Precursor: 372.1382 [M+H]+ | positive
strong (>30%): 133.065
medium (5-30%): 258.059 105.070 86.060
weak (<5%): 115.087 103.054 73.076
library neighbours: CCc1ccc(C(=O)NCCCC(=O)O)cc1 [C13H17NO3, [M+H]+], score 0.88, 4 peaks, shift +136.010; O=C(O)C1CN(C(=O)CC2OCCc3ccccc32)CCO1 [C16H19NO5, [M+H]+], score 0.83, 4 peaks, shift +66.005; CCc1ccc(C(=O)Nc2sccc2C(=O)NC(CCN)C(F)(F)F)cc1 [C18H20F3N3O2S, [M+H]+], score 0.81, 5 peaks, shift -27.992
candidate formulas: C19H21N3O3S (+1.5 ppm), C20H14FN7 (+3.9 ppm), C13H23ClF5NO3 (+6.1 ppm), C11H19F6N3O4 (+7.9 ppm); 94 CHNOPSFCl formulas within 10 ppm
formula: C19H21N3O3S
smiles: CCc1ccc(C(=O)Nc2sccc2C(=O)N2CCNC(=O)CC2)cc1
name: 4-ethyl-N-[3-(5-oxo-1,4-diazepane-1-carbonyl)thiophen-2-yl]benzamide
instrument: Bruker timsTOF Pro 2
collision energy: 40 eV
ccs: 185.2
